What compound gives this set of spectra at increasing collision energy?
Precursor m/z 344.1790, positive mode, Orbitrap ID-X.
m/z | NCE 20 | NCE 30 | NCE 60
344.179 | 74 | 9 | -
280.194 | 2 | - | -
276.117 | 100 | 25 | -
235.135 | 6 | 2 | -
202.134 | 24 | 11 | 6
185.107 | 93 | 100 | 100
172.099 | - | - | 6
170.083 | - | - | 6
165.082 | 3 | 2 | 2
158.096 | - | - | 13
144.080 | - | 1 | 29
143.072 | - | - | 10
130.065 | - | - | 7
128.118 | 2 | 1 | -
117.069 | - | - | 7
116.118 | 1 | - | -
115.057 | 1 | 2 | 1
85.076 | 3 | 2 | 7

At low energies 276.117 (C14H18N3OS+) dominates the spectrum; 185.107 (C12H13N2+) does so at high energies.
- Adduct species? [M+H]+
- Major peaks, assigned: 276.117 C14H18N3OS+; 202.134 C12H16N3+; 185.107 C12H13N2+; 144.080 C10H10N+
- Empirical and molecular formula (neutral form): C19H25N3OS
- Elucidated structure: Cn1cc(-c2ccc(CCNC(=O)CSC3CCCC3)cc2)cn1
